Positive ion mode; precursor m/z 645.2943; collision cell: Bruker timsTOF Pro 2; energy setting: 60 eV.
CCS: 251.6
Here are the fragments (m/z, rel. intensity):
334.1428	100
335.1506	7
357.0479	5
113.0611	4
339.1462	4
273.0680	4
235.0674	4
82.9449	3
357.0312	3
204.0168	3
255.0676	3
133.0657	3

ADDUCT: [2M+Na]+
FORMULA: C19H21NO3
SMILES: Cc1ccccc1CC(=O)NC1c2ccccc2OCC1CO
